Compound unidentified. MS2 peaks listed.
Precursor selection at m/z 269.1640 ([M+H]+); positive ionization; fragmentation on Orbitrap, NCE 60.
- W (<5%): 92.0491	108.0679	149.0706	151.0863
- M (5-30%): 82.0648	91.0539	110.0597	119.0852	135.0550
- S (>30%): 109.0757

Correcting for [M+H]+, the parent compound comes out at 269.1640 - 1.0073 = 268.1567 Da.
6 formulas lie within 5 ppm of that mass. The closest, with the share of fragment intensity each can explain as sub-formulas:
C7H18F2N8O -1.6 ppm, 17%
C12H20F4N2 +1.7 ppm, 4%
C10H17FN8 +2.6 ppm, 85%
C17H20N2O -3.1 ppm, 100%
Checked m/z 135.0550 again - fits C7H7N2O+ under C17H20N2O, nothing fits under C10H17FN8.
Record: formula C17H20N2O; mass accuracy -3.1 ppm; RDBE 9; chosen by fragment support.
Identify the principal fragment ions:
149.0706 C8H9N2O+, loss of C9H12
135.0550 C7H7N2O+, loss of C10H14
119.0852 C9H11+, loss of C8H10N2O
109.0757 C6H9N2+, loss of C11H12O
108.0679 C6H8N2+, loss of C11H13O
82.0648 C5H8N+, loss of C12H13NO
Substructures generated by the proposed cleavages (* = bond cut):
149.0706 *CC(=O)Nc1cnccc1C
135.0550 *C(=O)Nc1cnccc1C
119.0852 *C(C)(C)c1ccccc1
109.0757 *Nc1cnccc1C
These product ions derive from Cc1ccncc1NC(=O)CC(C)(C)c1ccccc1, molecular formula C17H20N2O.
